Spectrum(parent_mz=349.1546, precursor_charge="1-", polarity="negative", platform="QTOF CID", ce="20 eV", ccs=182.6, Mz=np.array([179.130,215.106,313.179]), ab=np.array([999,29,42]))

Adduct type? [M+Cl]-. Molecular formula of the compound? C16H22N6O. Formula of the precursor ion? C16H22ClN6O-. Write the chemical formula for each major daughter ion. 313.179 C16H21N6O-; 179.130 C9H15N4-. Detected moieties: tertiary amine, urea, pyridine, piperazine, imidazole. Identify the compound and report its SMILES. CCN1CCN(C(=O)Nc2cnccc2C)CC1c1ncc[nH]1.
